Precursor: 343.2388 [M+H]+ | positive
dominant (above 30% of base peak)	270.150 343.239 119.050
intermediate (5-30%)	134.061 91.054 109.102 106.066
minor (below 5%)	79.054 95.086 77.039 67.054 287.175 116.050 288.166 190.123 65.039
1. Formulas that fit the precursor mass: C21H30N2O2 (+2.3 ppm), C20H35ClO2 (-3.0 ppm), C15H32F2N2O4 (-4.4 ppm); 21 CHNOPSFCl formulas within 10 ppm
2. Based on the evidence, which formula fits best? C21H30N2O2
3. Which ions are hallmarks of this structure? 91.054 = benzyl/tropylium; 77.039 = phenyl
4. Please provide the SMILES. C12CCC(C1)CC2CC(=O)NCc1cccc(C(=O)NC(C)CC)c1
5. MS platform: Bruker timsTOF Pro 2
6. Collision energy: stepped 20/40/60 eV
7. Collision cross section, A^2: 189.5
